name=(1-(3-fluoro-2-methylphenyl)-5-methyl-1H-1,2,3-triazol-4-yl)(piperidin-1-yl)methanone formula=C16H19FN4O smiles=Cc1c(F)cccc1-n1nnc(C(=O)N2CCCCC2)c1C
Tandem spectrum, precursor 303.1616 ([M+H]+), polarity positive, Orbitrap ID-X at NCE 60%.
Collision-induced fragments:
41.038 14
69.069 32
84.080 25
109.044 15
148.055 11
149.063 34
150.071 36
162.071 36
176.087 23
190.066 11
190.102 9
192.082 100
